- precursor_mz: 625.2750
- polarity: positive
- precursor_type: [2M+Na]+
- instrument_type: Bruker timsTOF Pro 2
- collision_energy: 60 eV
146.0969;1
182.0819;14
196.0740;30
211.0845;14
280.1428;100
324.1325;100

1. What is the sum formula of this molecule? C16H19N3O3
2. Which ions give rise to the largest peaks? 324.1325 C16H19N3NaO3+; 280.1428 C15H19N3NaO+; 196.0740 C11H11NNaO+
3. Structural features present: lactam, benzene ring
4. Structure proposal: CCCc1nn(C2CCCN(c3ccccc3)C2=O)c(=O)o1
